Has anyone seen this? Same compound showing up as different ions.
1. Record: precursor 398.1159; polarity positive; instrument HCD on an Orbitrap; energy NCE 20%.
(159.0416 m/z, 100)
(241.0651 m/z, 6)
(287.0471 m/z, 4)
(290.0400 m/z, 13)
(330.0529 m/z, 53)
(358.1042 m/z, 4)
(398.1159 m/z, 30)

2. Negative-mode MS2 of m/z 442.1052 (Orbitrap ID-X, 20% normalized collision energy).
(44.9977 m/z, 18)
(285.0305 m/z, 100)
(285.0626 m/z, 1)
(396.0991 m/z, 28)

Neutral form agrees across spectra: 397.1086 from 398.1159 as [M+H]+, 397.1070 from 442.1052 as [M+HCOO]-.
Question: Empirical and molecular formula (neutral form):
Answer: C18H18F3N3O2S
Question: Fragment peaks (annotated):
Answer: from the [M+HCOO]- precursor, 396.0991 C18H17F3N3O2S-
Question: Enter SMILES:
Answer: O=C(NCc1cccc(C(F)(F)F)c1)c1csc(C(=O)NC2CCCC2)n1
Question: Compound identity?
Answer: N2-CYCLOPENTYL-N4-{[3-(TRIFLUOROMETHYL)PHENYL]METHYL}-1,3-THIAZOLE-2,4-DICARBOXAMIDE
